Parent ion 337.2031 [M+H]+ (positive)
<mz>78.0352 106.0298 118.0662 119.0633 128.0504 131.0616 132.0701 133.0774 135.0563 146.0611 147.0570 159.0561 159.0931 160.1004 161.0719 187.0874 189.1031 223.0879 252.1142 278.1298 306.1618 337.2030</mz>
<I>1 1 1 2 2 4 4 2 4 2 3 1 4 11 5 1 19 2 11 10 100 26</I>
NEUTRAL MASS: 336.1950
FORMULA: C20H24N4O
FRAGMENTS: 306.1618 C19H20N3O+, 278.1298 C17H16N3O+, 252.1142 C15H14N3O+, 189.1031 C11H13N2O+, 161.0719 C9H9N2O+, 160.1004 C10H12N2+, 135.0563 C7H7N2O+, 131.0616 C8H7N2+
NAME: 1-[5-(2,3-dihydro-1H-indole-1-carbonyl)pyridin-2-yl]-N-methylpiperidin-3-amine
SMILES: C1C(NC)CCCN1c1ccc(C(=O)N2CCc3ccccc32)cn1
INSTRUMENT: Bruker timsTOF Pro 2
COLLISION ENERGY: 20/40/60 eV combined
CCS: 188.2
